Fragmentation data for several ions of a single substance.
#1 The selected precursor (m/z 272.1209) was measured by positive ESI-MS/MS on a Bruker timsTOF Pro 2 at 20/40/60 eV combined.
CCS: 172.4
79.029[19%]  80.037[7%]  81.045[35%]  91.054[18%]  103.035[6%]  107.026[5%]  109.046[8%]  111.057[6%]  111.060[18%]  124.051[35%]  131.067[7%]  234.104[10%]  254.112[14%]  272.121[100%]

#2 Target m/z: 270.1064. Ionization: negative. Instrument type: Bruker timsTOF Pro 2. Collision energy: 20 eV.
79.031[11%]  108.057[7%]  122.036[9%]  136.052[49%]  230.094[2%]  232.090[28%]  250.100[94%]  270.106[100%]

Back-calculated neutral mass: 271.1136 from 272.1209 as [M+H]+; 271.1137 from 270.1064 as [M-H]-.
1. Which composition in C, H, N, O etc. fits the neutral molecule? C12H15F2N3O2
2. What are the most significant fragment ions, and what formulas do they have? from the [M-H]- precursor, 250.100 C12H13FN3O2-, 232.090 C12H11FN3O-, 122.036 C5H4N3O-, 108.057 C5H6N3-, 79.031 C4H3N2-
3. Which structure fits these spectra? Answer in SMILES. O=C(NCC1(O)CCC(F)(F)CC1)c1cnccn1
